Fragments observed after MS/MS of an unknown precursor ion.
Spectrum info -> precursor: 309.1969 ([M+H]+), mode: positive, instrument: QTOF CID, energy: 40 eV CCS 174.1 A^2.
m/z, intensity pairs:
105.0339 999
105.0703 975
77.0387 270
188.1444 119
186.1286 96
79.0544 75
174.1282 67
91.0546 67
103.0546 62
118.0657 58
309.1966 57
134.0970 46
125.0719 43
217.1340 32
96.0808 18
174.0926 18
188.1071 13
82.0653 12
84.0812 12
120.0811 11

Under [M+H]+, neutral M equals 309.1969 - 1.0073 = 308.1896 Da.
We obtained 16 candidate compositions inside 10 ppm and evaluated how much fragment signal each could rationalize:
C17H25FN2O2 -1.2 ppm, 100%
C20H24N2O +2.5 ppm, 100%
C18H29O2P -2.9 ppm, 82%
C17H28N2OS -8.5 ppm, 100%
Tie-break: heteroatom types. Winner C20H24N2O (+2.5 ppm, RDBE 10); runner-up C17H25FN2O2 needs more element kinds.
Fragment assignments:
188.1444 C13H18N+, loss of C7H7NO
186.1286 C13H16N+, loss of C7H9NO
174.1282 C12H16N+, loss of C8H9NO
105.0703 C8H9+, loss of C12H16N2O
105.0339 C7H5O+, loss of C13H20N2; benzoyl
103.0546 C8H7+, loss of C12H18N2O
91.0546 C7H7+, loss of C13H18N2O; benzyl/tropylium
79.0544 C6H7+, loss of C14H18N2O
77.0387 C6H5+, loss of C14H20N2O; phenyl
Q: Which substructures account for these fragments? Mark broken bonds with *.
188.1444 *CC1CCN(CCc2ccccc2)C1
186.1286 *CC1CCN(CCc2ccccc2)C1
174.1282 *C1CCN(CCc2ccccc2)C1
105.0703 *CCc1ccccc1
Taken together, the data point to C(=O)(NCC1CCN(CCc2ccccc2)C1)c1ccccc1 (C20H24N2O).
